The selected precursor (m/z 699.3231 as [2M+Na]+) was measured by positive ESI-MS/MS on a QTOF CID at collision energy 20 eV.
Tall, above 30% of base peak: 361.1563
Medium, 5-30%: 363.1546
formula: C17H26N2O3S
